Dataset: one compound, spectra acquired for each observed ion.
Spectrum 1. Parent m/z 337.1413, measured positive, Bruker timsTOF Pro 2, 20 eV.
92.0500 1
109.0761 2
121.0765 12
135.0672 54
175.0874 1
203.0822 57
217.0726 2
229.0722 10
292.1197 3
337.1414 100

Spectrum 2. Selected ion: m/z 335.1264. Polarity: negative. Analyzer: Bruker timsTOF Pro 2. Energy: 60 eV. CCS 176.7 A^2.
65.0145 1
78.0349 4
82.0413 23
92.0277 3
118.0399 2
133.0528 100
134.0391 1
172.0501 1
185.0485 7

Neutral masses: 336.1340 from 337.1413 as [M+H]+, 336.1337 from 335.1264 as [M-H]-.
FORMULA: C17H16N6O2
FRAGMENTS: from the [M-H]- precursor, 185.0485 C9H5N4O-; 133.0528 C6H5N4-; 78.0349 C5H4N-
NAME: 5-oxo-N-{pyrazolo[1,5-a]pyrimidin-7-yl}-1-[(pyridin-2-yl)methyl]pyrrolidine-3-carboxamide
SMILES: O=C(Nc1ccnc2ccnn12)C1CC(=O)N(Cc2ccccn2)C1
